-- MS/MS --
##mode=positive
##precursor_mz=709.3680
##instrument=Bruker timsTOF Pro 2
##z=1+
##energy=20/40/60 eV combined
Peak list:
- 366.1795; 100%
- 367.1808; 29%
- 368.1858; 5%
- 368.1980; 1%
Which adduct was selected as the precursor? [2M+Na]+. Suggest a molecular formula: C19H25N3O3. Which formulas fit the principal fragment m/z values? 366.1795 C19H25N3NaO3+.
